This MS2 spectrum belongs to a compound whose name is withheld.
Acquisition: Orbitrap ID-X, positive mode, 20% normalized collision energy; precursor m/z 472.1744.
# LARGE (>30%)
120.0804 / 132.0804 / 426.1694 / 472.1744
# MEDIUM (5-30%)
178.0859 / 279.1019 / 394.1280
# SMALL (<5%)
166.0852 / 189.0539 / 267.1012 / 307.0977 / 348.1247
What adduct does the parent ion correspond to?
[M+H]+
Which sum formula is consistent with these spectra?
C28H25NO6
Structure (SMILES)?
O=C(O)C(Cc1ccccc1)NC(=O)COc1ccc2c(C)c(Cc3ccccc3)c(=O)oc2c1
